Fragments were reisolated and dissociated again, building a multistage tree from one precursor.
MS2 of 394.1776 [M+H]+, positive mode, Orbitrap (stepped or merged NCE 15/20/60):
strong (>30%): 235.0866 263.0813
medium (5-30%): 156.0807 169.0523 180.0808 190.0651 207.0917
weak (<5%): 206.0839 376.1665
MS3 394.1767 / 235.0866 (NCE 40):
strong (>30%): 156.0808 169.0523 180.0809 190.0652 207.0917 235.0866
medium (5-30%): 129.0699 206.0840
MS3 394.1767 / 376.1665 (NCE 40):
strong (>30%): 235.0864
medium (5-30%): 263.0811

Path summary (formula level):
C22H24N3O4+, minus C7H13NO3 gives C15H11N2O+
C22H24N3O4+, minus H2O gives C22H22N3O3+
FORMULA	C22H23N3O4
SMILES	CC(C)CC(NC(=O)Cn1nc(-c2cccc3ccccc23)ccc1=O)C(=O)O
